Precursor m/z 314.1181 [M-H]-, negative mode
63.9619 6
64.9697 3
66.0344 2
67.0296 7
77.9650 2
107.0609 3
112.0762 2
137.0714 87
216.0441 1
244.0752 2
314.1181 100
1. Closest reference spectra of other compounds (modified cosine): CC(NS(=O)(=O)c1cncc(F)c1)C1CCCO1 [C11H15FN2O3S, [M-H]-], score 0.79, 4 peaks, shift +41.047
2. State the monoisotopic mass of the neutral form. 315.1253
3. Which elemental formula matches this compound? C13H21N3O4S
4. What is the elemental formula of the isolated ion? C13H20N3O4S-
5. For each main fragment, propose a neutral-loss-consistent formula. 137.0714 C7H9N2O-, 67.0296 C3H3N2-, 63.9619 O2S-
6. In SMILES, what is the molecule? O=S(=O)(NC1CCC(O)CC1)c1cnn(C2CCOC2)c1
7. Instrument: Orbitrap ID-X
8. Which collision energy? stepped or merged NCE 20/45/60
